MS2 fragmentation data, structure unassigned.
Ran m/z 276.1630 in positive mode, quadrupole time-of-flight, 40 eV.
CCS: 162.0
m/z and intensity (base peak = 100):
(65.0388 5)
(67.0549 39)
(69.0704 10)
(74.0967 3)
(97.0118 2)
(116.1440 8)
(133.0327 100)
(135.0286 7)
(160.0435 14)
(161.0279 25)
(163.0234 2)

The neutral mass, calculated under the [M+H]+ assumption, is 276.1630 - 1.0073 = 275.1557 Da.
7 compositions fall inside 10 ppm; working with C13H25NO3S (+0.8 ppm; RDBE 2).
Interpreting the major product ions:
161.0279 C6H9O3S+, loss of C7H17N
160.0435 C6H10NO2S+, loss of C7H16O
133.0327 C5H9O2S+, loss of C8H17NO
116.1440 C7H18N+, loss of C6H8O3S
74.0967 C4H12N+, loss of C9H14O3S
69.0704 C5H9+, loss of C8H17NO3S
67.0549 C5H7+, loss of C8H19NO3S
65.0388 C5H5+, loss of C8H21NO3S
Verdict: CC(C)CN(C(=O)C1CCS(=O)(=O)CC1)C(C)C (formula C13H25NO3S).
